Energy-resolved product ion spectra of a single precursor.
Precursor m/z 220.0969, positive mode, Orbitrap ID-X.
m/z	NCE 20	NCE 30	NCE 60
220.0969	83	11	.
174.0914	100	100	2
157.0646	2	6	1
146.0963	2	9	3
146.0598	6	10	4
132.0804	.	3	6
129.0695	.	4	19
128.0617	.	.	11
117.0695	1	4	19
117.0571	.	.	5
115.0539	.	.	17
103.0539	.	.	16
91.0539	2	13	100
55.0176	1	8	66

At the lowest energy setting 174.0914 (C11H12NO+) is the base peak; at the highest, 91.0539 (C7H7+) is.
1. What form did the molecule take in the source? [M+H]+
2. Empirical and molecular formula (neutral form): C12H13NO3
3. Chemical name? 6-oxo-3-phenylpiperidine-3-carboxylic acid
4. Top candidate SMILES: O=C1CCC(C(=O)O)(c2ccccc2)CN1
